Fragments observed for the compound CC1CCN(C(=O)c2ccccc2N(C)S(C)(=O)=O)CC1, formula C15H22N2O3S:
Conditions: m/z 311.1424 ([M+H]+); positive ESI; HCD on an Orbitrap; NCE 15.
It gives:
212.0377 34
232.1572 35
311.1424 100
